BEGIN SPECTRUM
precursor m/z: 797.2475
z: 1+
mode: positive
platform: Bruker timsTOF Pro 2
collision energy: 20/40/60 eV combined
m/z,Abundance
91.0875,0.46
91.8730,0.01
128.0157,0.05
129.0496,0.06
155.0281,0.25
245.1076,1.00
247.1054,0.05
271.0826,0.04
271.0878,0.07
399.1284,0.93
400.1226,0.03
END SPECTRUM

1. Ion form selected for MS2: [2M+H]+
2. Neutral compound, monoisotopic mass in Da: 398.1195
3. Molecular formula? C15H22N6O3S2
4. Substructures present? alcohol; urea; thiazole
5. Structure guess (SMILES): Cc1nc(NC(=O)NCC(O)CNC(=O)Nc2nc(C)c(C)s2)sc1C
